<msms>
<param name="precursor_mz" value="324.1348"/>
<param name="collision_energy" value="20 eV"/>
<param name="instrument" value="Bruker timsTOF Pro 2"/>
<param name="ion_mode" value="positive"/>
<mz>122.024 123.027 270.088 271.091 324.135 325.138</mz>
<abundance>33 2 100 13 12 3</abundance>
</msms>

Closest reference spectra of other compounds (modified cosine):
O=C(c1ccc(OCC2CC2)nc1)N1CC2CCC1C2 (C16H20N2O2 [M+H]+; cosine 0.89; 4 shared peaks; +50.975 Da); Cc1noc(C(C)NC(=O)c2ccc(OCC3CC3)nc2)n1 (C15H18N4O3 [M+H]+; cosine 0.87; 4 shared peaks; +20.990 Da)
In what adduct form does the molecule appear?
[M+H]+
Which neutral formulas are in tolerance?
C18H17N3O3 (+1.6 ppm), C10H21F4N3O2S (-4.8 ppm), C16H16F3N3O (+9.2 ppm); 43 CHNOPSFCl formulas within 10 ppm
Predicted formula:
C18H17N3O3
Fragment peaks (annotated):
270.088 C14H12N3O3+
Functional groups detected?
methoxy, benzene ring, pyridine
Structural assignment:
COc1ccccc1-c1noc(-c2ccnc(OC3CCC3)c2)n1
